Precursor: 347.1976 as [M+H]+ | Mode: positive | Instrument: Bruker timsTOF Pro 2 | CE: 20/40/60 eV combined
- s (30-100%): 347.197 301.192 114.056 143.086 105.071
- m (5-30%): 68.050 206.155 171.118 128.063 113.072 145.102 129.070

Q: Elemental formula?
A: C19H26N2O4
Q: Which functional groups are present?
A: carboxylic acid; amide; secondary amine; benzene ring; pyrrolidine
Q: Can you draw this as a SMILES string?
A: C(=O)(NCC1(c2ccccc2C)CCOCC1)C1CCC(C(=O)O)N1
